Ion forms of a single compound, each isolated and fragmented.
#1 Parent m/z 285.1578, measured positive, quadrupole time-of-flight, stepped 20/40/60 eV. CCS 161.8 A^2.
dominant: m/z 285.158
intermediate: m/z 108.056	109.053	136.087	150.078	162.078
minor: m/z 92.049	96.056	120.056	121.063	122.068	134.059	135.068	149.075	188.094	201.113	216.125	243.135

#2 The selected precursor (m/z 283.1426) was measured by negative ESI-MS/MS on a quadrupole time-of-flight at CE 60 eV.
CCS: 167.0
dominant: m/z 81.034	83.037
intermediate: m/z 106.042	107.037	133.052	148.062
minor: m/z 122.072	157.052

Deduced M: 284.1505 from 285.1578 as [M+H]+, 284.1499 from 283.1426 as [M-H]-.
formula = C13H16N8
fragments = from the [M-H]- precursor, 148.062 C6H6N5-; 133.052 C6H5N4-; 107.037 C4H3N4-; 106.042 C5H4N3-; 81.034 C3H3N3-
smiles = Cc1cc(N2CCCC(c3nnc[nH]3)C2)n2ncnc2n1
name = 1-{5-methyl-[1,2,4]triazolo[1,5-a]pyrimidin-7-yl}-3-(4H-1,2,4-triazol-3-yl)piperidine
